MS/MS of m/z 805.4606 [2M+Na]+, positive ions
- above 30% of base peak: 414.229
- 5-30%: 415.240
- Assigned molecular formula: C23H29N5O
- Instrument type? Bruker timsTOF Pro 2
- CE: 20/40/60 eV combined
- Collision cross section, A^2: 286.5
